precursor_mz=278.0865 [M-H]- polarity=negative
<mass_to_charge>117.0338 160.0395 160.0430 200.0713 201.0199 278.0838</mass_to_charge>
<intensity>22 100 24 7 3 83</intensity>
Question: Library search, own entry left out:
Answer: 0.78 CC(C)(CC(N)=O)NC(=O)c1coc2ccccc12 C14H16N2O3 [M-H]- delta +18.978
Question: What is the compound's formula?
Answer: C14H17NO3S
Question: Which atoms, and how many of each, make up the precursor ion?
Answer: C14H16NO3S-
Question: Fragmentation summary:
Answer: 200.0713 C12H10NO2-; 160.0430 C6H10NO2S-; 160.0395 C9H6NO2-; 117.0338 C8H5O-
Question: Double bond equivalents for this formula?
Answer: 7
Question: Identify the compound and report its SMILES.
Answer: CSCC(CCO)NC(=O)c1coc2ccccc12
Question: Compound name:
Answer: N-[4-hydroxy-1-(methylsulfanyl)butan-2-yl]-1-benzofuran-3-carboxamide
Question: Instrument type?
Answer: Bruker timsTOF Pro 2
Question: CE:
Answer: 20 eV
Question: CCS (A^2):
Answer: 166.2
